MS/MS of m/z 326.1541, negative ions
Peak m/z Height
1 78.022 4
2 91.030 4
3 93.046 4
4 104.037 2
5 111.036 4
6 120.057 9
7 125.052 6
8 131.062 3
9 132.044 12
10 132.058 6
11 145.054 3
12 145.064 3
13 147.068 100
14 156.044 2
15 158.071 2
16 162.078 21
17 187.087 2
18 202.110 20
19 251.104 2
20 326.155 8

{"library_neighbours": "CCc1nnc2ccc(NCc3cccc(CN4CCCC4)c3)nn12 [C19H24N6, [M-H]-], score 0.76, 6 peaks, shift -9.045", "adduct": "[M-H]-", "formula": "C16H18FN7", "smiles": "c1ccnc(N2CCC(Nc3ccc4nnc(CC)n4n3)C2)c1F", "instrument": "Bruker timsTOF Pro 2", "collision_energy": "40 eV", "ccs": "181.2"}
